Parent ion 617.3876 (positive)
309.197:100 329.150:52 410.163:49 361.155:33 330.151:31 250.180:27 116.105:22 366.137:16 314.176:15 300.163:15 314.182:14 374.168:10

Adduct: [2M+H]+
Formula: C17H25FN2O2
Precursor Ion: C34H51F2N4O4+
Fragments: 309.197 C17H26FN2O2+, 116.105 C6H14NO+
Smiles: C1C(NC(=O)NCC(C)(C)c2cccc(F)c2)CCOC1C
Name: 1-[2-(3-fluorophenyl)-2-methylpropyl]-3-(2-methyloxan-4-yl)urea
Instrument: Bruker timsTOF Pro 2
Collision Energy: stepped 20/40/60 eV
Ccs: 249.9
